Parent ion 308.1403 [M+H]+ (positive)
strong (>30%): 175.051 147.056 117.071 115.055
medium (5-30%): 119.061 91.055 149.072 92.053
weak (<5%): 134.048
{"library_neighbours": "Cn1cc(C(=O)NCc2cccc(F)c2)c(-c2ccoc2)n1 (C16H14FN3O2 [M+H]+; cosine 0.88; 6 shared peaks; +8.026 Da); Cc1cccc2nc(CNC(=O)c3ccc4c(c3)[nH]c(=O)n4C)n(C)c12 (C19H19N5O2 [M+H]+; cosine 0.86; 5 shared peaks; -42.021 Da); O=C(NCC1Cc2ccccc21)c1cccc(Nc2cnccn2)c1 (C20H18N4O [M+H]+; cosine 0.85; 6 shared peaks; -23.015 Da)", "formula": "C18H17N3O2", "smiles": "c1c(C(=O)NCC2Cc3ccccc32)ccc2[nH]c(=O)n(C)c12", "instrument": "Bruker timsTOF Pro 2", "collision_energy": "40 eV", "ccs": "174.5"}
